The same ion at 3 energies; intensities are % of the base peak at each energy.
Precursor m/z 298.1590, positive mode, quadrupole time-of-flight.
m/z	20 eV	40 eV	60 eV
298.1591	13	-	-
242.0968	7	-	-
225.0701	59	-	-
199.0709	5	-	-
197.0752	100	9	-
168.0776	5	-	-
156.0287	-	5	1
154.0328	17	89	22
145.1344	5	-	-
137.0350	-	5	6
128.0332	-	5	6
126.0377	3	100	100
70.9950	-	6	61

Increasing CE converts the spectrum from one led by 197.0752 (C9H13N2OS+) to one led by 126.0377 (C6H8NS+).
1. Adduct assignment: [M+H]+
2. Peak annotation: 225.0701 C10H13N2O2S+, 197.0752 C9H13N2OS+, 154.0328 C7H8NOS+, 126.0377 C6H8NS+
3. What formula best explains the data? C14H23N3O2S
4. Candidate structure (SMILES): CCc1nc(CC(=O)NC(C)C(=O)NC(C)(C)C)cs1
5. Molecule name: N-tert-butyl-2-[2-(2-ethyl-1,3-thiazol-4-yl)acetamido]propanamide
